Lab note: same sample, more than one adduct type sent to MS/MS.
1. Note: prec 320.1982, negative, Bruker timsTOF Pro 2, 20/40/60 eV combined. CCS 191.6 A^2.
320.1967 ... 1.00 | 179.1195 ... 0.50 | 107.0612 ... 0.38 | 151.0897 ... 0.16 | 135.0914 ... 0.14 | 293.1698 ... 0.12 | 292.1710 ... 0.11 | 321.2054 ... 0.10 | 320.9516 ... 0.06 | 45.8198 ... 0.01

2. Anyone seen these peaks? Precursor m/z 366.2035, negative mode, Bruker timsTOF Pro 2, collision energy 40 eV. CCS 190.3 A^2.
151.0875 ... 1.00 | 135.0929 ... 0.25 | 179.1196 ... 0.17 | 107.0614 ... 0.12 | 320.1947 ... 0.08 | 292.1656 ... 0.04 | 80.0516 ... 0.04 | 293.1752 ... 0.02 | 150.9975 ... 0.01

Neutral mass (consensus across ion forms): 321.2055 from 320.1982 as [M-H]-, 321.2053 from 366.2035 as [M+HCOO]-
formula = C17H27N3O3
fragments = from the [M+HCOO]- precursor, 292.1656 C15H22N3O3-; 179.1196 C10H15N2O-; 151.0875 C8H11N2O-; 135.0929 C8H11N2-; 107.0614 C6H7N2-
smiles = CCn1nc2c(c1C(=O)NCCC1CC(O)C1)CC(C)OC2C
